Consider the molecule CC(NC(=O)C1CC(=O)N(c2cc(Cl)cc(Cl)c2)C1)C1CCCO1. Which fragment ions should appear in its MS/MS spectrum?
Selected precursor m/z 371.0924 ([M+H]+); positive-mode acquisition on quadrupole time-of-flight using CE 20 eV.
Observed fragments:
<mz>81.070</mz><i>10</i>; <mz>99.081</mz><i>61</i>; <mz>100.040</mz><i>4</i>; <mz>116.107</mz><i>5</i>; <mz>170.118</mz><i>7</i>; <mz>173.988</mz><i>8</i>; <mz>180.102</mz><i>8</i>; <mz>198.113</mz><i>81</i>; <mz>273.020</mz><i>15</i>; <mz>353.082</mz><i>2</i>;
<mz>371.093</mz><i>100</i>
